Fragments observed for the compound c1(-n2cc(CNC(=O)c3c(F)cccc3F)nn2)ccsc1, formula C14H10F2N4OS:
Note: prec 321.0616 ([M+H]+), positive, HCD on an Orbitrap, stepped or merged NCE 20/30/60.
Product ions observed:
strong (>30%): 136.0214 109.0103 141.0143 321.0615
medium (5-30%): 194.0411 65.0382 158.0410 154.0319
weak (<5%): 110.0596 92.0491 96.0439
